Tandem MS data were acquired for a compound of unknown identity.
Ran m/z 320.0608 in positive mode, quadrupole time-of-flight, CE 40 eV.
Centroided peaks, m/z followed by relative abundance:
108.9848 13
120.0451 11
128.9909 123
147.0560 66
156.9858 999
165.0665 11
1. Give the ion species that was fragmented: [M+H]+
2. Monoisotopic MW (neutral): 319.0524
3. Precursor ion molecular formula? C15H12ClFN3O2+
4. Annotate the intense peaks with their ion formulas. 156.9858 C7H3ClFO+, 128.9909 C6H3ClF+
5. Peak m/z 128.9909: C6H3ClF+
6. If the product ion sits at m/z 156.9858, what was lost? C8H9N3O
7. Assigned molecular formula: C15H11ClFN3O2
8. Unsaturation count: 11
9. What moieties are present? amide; benzene ring; furan; pyrimidine; aryl fluoride; aryl chloride
10. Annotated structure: c1nc(NC(=O)c2ccc(F)cc2Cl)c2c(C)c(C)oc2n1
